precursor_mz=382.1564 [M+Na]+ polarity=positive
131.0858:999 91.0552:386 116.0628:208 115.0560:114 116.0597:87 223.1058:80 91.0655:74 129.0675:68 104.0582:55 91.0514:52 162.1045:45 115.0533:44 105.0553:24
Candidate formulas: C19H25N3O2S (+1.2 ppm), C12H28ClFN5O2P (+5.2 ppm), C17H24F3N3S (+8.0 ppm); 65 CHNOPSFCl formulas within 10 ppm. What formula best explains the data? C19H25N3O2S. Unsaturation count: 9. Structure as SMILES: Cc1ccc2c(c1)CCC2NS(=O)(=O)c1cnn(C2CCCCC2)c1. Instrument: Bruker timsTOF Pro 2. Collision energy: 60 eV. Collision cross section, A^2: 197.4.
